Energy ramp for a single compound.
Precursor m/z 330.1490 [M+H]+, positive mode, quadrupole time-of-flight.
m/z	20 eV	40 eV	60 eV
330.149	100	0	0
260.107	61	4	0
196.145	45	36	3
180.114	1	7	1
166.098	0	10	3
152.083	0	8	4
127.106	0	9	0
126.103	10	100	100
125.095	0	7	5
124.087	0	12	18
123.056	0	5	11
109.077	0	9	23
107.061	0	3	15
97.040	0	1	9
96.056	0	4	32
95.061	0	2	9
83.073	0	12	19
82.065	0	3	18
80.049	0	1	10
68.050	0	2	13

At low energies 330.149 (C14H24N3O4S+) dominates the spectrum; 126.103 (C6H12N3+) does so at high energies.
{"fragments": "260.107 C10H18N3O3S+; 196.145 C10H18N3O+; 126.103 C6H12N3+; 124.087 C6H10N3+; 123.056 C6H7N2O+; 109.077 C6H9N2+; 107.061 C6H7N2+; 83.073 C5H9N+", "formula": "C14H23N3O4S", "smiles": "CC(C)c1nc(C2CCCN(C(=O)C(C)S(C)(=O)=O)C2)no1", "name": "2-methanesulfonyl-1-{3-[5-(propan-2-yl)-1,2,4-oxadiazol-3-yl]piperidin-1-yl}propan-1-one"}
